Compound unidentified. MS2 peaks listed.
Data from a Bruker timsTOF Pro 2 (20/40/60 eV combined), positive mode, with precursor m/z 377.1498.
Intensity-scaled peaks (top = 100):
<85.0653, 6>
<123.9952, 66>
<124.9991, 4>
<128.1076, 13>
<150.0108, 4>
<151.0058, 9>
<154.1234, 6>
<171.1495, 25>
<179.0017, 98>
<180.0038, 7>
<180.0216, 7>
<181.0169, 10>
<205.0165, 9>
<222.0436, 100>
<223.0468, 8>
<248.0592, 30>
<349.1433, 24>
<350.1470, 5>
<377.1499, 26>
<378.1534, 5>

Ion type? [M+H]+. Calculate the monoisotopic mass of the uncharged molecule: 376.1415. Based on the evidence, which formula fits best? C17H21ClN6O2. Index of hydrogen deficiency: 10. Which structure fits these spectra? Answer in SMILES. n1nncn1-c1ccc(Cl)cc1C(=O)N1CCN(CC2CCCO2)CC1.
